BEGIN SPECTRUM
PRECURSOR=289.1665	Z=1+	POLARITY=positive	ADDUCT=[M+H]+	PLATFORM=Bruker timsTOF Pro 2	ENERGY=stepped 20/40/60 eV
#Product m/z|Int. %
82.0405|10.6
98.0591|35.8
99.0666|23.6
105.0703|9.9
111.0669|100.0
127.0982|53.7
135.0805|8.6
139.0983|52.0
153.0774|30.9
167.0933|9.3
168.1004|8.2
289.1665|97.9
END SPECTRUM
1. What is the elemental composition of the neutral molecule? C15H20N4O2
2. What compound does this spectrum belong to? 2-(3,4-dimethylphenoxy)-N-(1-ethyl-3-methyl-1H-1,2,4-triazol-5-yl)acetamide
3. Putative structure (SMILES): CCn1nc(C)nc1NC(=O)COc1ccc(C)c(C)c1
